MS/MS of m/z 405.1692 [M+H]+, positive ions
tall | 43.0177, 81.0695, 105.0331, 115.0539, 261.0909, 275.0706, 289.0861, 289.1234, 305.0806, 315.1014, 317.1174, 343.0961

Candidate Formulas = C17H25F5O5 (-0.7 ppm), C25H24O5 (-1.1 ppm), C15H30FO9P (+1.9 ppm); 72 CHNOPSFCl formulas within 5 ppm
Formula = C25H24O5
Fragments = 343.0961 C22H15O4+, 317.1174 C21H17O3+, 289.1234 C20H17O2+, 261.0909 C18H13O2+, 105.0331 C7H5O+
Diagnostic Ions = 105.0331 = benzoyl
Class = Phenylpropanoids and polyketides > Neoflavonoids > Prenylated neoflavonoids
Name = MAB5
Smiles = CCC(C)C(=O)c1c2c(c3oc(=O)cc(-c4ccccc4)c3c1O)C=CC(C)(C)O2
Reported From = Mammea punctata, Mammea africana, Mammea siamensis
Instrument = Orbitrap ID-X
Collision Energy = 60% (normalized)
